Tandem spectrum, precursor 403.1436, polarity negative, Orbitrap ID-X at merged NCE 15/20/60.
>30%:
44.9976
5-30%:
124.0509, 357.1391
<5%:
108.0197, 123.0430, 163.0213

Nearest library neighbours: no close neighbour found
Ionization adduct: [M+HCOO]-
Provide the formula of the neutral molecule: C18H22N4O2S
Deduced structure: CCSc1ccccc1C(=O)N1CCC(n2cc(NC(C)=O)cn2)C1
